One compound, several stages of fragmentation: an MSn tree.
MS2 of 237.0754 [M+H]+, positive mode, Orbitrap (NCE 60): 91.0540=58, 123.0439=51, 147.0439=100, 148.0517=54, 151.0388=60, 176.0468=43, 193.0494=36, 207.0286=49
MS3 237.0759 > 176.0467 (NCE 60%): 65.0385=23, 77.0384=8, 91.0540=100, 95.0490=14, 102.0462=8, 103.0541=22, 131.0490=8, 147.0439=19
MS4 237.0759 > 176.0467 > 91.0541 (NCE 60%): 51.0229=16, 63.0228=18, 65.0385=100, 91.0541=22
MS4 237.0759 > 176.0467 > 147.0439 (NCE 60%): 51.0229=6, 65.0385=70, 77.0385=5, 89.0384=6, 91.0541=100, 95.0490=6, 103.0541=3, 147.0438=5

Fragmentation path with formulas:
C12H13O5+ -(C2H5O2)-> C10H8O3+ -(CHO)-> C9H7O2+
FORMULA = C12H12O5
SMILES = COc1cc2ccc(=O)oc2c(OC)c1OC
NAME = Dimethylfraxetin
